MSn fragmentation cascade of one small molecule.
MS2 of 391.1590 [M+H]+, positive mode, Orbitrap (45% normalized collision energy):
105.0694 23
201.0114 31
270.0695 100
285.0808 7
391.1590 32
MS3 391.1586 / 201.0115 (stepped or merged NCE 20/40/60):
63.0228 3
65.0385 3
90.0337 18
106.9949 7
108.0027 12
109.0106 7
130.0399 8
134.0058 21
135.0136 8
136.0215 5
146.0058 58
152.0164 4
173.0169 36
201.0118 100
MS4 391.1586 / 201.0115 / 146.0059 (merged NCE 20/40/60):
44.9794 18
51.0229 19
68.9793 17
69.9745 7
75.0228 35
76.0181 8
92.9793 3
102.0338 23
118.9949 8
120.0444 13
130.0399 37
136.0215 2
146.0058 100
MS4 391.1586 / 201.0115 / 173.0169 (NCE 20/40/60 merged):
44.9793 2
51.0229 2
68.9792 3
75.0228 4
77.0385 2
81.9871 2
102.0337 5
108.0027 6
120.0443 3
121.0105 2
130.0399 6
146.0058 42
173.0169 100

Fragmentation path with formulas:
C22H23N4OS+, minus C12H18N2 gives C10H5N2OS+, minus C2HNO gives C8H4NS+
C22H23N4OS+, minus C12H18N2 gives C10H5N2OS+, minus CO gives C9H5N2S+
FORMULA: C22H22N4OS
SMILES: CCCc1[nH]n(-c2nc3ccccc3s2)c(=O)c1C=NCCc1ccccc1
NAME: 2-(1,3-benzothiazol-2-yl)-4-{[(2-phenylethyl)imino]methyl}-5-propyl-1,2-dihydro-3H-pyrazol-3-one
